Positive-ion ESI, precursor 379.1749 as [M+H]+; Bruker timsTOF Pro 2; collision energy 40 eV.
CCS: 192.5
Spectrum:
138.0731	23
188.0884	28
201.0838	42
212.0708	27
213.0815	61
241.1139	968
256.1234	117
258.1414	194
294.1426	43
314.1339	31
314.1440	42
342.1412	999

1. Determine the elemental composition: C19H21F3N4O
2. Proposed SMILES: NCC(F)(F)CC(=O)N1CCC(c2nccc(-c3ccc(F)cc3)n2)CC1
3. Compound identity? 4-amino-3,3-difluoro-1-{4-[4-(4-fluorophenyl)pyrimidin-2-yl]piperidin-1-yl}butan-1-one
